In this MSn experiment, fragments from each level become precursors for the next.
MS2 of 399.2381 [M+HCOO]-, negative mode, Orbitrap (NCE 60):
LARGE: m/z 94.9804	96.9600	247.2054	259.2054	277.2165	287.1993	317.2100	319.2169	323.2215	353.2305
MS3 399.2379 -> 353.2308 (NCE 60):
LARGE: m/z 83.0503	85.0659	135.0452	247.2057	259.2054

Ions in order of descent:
C21H35O7- -(CH2O2)-> C20H33O5-
{"formula": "C20H34O5", "class": "Lipids and lipid-like molecules > Prenol lipids > Diterpenoids", "smiles": "CC1CCC2(CO)C(C(=O)O)=CCCC2C1(C)CCC(CO)CCO"}
